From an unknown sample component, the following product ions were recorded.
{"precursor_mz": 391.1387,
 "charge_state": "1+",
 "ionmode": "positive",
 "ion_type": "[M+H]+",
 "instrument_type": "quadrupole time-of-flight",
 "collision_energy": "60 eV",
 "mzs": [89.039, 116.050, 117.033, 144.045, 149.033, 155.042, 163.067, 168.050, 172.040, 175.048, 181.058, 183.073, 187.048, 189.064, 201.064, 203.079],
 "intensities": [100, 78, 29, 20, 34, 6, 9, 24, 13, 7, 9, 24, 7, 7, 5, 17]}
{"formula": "C19H17F3N4O2", "name": "1-(4-phenyl-1,3-oxazole-5-carbonyl)-3-[5-(trifluoromethyl)-1H-imidazol-2-yl]piperidine", "smiles": "O=C(c1ocnc1-c1ccccc1)N1CCCC(c2ncc(C(F)(F)F)[nH]2)C1"}
